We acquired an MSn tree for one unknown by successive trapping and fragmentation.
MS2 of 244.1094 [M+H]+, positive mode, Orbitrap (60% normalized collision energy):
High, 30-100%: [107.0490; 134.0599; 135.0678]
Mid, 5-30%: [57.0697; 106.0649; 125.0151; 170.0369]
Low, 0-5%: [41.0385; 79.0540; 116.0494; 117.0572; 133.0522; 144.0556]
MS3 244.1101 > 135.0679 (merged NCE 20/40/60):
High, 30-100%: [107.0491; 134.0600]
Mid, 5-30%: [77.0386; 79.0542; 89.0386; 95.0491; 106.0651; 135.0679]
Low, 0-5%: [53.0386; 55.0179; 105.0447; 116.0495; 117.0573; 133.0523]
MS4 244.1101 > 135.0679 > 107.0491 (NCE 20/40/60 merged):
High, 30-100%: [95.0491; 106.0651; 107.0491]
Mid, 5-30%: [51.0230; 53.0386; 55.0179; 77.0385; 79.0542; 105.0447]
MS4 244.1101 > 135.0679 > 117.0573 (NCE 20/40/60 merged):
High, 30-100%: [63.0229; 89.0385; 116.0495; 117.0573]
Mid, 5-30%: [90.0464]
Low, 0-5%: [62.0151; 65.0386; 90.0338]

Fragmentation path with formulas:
C12H19ClNO2+ -(C4H10ClO)-> C8H9NO+ -(CH2N)-> C7H7O+
C12H19ClNO2+ -(C4H10ClO)-> C8H9NO+ -(H2O)-> C8H7N+
{"formula": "C12H18ClNO2", "smiles": "CC(C)(C)NCC(O)c1ccc(O)cc1Cl", "name": "Hoku-81"}
